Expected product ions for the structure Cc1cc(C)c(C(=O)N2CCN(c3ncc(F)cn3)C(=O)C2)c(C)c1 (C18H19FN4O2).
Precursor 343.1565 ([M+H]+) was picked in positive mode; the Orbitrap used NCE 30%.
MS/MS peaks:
197.074 = 8; 147.080 = 100; 140.061 = 6
